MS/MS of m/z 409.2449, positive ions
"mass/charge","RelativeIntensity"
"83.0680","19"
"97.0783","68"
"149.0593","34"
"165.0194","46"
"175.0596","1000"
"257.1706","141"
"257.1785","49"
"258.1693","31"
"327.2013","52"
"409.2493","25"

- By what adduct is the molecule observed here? [M+Na]+
- Formulas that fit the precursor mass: C21H33F3N2O (+3.1 ppm), C19H30N8O (+3.7 ppm), C17H36F2N2O5 (-9.2 ppm); 32 CHNOPSFCl formulas within 10 ppm
- From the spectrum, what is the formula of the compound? C19H30N8O
- Fragment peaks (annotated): 327.2013 C14H24N8Na+, 258.1693 C12H21N5Na+, 175.0596 C6H8N4NaO+
- What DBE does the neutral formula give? 9
- Give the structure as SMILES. CC(NC(=O)N1CCCC(c2n[nH]c(C3CCCCC3)n2)C1)c1nncn1C
- Instrument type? Bruker timsTOF Pro 2
- Energy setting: 40 eV
- Collision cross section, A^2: 200.5
